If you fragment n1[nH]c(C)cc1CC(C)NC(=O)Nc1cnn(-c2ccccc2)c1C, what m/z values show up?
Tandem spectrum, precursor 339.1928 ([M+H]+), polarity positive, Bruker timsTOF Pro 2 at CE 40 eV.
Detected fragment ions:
intense (30-100%)	123.0919 [C7H11N2+] 157.0765 [C10H9N2+]
moderate (5-30%)	95.0605 [C5H7N2+] 118.0654 130.0652 140.1186 [C7H14N3+] 166.0980 [C8H12N3O+] 174.1028 [C10H12N3+] 200.0821 [C11H10N3O+]
faint (0-5%)	81.0442 [C4H5N2+] 97.0761 [C5H9N2+] 172.0862 [C10H10N3+]
Ion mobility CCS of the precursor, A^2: 188.4
